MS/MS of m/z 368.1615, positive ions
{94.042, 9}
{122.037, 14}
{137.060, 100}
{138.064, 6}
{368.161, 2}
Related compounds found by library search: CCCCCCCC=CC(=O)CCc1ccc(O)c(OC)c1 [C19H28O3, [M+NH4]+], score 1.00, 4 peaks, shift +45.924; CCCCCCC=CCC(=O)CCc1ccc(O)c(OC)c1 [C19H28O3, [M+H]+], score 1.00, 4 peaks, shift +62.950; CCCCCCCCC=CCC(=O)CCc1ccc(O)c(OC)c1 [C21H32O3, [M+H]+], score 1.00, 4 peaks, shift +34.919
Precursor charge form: [M+H]+
Suggest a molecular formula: C20H21N3O4
State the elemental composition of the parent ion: C20H22N3O4+
Groups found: phenol, methoxy, tertiary amine, benzene ring, morpholine
Known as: 2-methoxy-5-{[2-(5-phenyl-1,2,4-oxadiazol-3-yl)morpholin-4-yl]methyl}phenol
Top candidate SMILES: COc1ccc(CN2CCOC(c3noc(-c4ccccc4)n3)C2)cc1O
Instrument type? Bruker timsTOF Pro 2
Energy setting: stepped 20/40/60 eV
CCS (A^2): 197.9
